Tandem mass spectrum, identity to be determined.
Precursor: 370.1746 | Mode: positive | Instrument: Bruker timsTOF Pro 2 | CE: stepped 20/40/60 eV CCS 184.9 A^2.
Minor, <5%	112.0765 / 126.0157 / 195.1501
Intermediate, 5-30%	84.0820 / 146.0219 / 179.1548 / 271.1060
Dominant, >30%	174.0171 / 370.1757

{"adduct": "[M+H]+", "formula": "C18H22F3N3O2", "smiles": "O=C1CCCCN1CC1CCN(C(=O)c2ccc(C(F)(F)F)nc2)CC1"}
